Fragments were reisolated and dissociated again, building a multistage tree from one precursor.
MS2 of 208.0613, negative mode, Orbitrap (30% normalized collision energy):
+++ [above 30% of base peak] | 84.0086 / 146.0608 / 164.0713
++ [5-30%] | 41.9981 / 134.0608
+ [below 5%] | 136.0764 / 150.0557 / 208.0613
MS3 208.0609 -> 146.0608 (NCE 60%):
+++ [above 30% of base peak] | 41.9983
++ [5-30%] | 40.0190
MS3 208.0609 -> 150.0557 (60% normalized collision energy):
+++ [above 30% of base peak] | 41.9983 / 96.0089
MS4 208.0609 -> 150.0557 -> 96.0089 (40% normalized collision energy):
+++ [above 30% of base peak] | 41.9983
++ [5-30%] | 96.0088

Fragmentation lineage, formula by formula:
C10H10NO4- -(CH2O3)-> C9H8NO-
C10H10NO4- -(C2H2O2)-> C8H8NO2- -(C4H6)-> C4H2NO2-
In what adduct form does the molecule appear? [M-H]-. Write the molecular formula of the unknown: C10H11NO4. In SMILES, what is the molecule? O=C(O)CN1C(=O)C2CC=CCC2C1=O.
